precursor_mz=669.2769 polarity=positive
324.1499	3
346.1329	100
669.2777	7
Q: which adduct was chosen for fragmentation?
[2M+Na]+
MONOISOTOPIC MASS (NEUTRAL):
323.1434
MolecularFormula:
C19H18FN3O
Anyone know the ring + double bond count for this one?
12
MS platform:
Bruker timsTOF Pro 2
Energy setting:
20 eV
Collision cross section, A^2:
251.2
